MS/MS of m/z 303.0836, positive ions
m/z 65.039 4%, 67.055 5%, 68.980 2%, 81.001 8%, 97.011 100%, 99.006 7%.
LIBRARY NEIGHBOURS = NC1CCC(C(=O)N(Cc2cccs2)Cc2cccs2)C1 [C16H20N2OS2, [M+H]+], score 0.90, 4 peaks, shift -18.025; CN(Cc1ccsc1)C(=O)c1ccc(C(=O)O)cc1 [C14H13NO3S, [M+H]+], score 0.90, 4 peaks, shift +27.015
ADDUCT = [M+H]+
NEUTRAL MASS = 302.0759
CANDIDATE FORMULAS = C12H18N2O3S2 (+1.5 ppm), C13H6N10 (-4.5 ppm), C14H16F2O3S (-8.3 ppm); 59 CHNOPSFCl formulas within 10 ppm
FORMULA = C12H18N2O3S2
FRAGMENTS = 97.011 C5H5S+; 81.001 CH5O2S+; 67.055 C5H7+
SMILES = CS(=O)(=O)CC1(CNC(=O)NCc2cccs2)CC1
INSTRUMENT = Bruker timsTOF Pro 2
COLLISION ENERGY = 60 eV
CCS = 162.7
